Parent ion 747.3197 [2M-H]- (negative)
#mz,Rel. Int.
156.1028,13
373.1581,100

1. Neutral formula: C20H23FN2O4
2. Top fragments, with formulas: 156.1028 C8H14NO2-
3. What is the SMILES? O=C(O)CCC1CCCN(C(=O)CCc2ncc(-c3ccc(F)cc3)o2)C1
4. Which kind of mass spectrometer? Bruker timsTOF Pro 2
5. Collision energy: 20/40/60 eV combined
6. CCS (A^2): 259.2
